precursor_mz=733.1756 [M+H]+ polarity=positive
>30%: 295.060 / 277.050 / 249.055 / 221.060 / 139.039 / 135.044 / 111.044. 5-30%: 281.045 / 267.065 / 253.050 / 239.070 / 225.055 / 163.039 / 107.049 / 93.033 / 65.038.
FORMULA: C37H32O16
DIAGNOSTIC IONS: 163.039 = caffeoyl acylium; 107.049 = hydroxybenzyl
RDBE: 22
CLASS: 2-arylbenzofuran flavonoids
GROUPS: carboxylic acid; ester; phenol; methoxy; benzene ring
NAME: 9''-Methyl salvianolate B
SMILES: COC(=O)C(Cc1ccc(O)c(O)c1)OC(=O)C1c2c(C=CC(=O)OC(Cc3ccc(O)c(O)c3)C(=O)O)ccc(O)c2OC1c1ccc(O)c(O)c1
INSTRUMENT: Orbitrap ID-X
COLLISION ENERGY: NCE 60
